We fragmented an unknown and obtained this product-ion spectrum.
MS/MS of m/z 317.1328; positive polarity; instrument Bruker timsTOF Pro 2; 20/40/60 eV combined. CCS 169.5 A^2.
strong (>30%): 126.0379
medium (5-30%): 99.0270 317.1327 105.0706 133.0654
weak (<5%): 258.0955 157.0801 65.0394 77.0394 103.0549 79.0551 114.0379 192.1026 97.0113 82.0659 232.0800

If [M+H]+ is correct, the neutral compound is 317.1328 - 1.0073 = 316.1255 Da.
Accurate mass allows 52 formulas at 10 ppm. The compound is C17H20N2O2S (+3.1 ppm, 9 rings plus double bonds).
How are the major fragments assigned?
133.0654 C9H9O+, loss of C8H12N2OS
126.0379 C6H8NS+, loss of C11H13NO2
105.0706 C8H9+, loss of C9H12N2O2S
Fragment-to-structure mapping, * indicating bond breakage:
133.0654 *C1CCc2ccccc2O1
126.0379 *Cc1ncc(CC)s1
105.0706 *CCc1ccccc1*
Here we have N-[(5-ethyl-1,3-thiazol-2-yl)methyl]-N-methyl-3,4-dihydro-2H-1-benzopyran-2-carboxamide, C17H20N2O2S, whose SMILES is CCc1cnc(CN(C)C(=O)C2CCc3ccccc3O2)s1.
